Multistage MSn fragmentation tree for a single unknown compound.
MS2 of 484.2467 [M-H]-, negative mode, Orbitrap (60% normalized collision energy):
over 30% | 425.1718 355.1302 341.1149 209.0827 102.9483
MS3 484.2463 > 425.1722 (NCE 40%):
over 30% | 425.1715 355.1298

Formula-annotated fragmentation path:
C27H30N7O2- -(C3H9N)-> C24H21N6O2-
- Based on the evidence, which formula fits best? C27H31N7O2
- What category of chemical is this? Benzene and substituted derivatives / Anilides
- Connectivity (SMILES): C=CC(=O)Nc1cc(Nc2nccc(-c3c[nH]c4ccccc34)n2)c(OC)cc1N(C)CCN(C)C
